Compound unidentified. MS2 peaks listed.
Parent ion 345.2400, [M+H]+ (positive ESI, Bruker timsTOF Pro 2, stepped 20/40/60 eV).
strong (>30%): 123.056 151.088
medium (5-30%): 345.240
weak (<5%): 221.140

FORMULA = C18H28N6O
RDBE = 8
SMILES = CCn1nc(C)c(C(=O)N2CCC(c3nncn3C(C)C)CC2)c1C
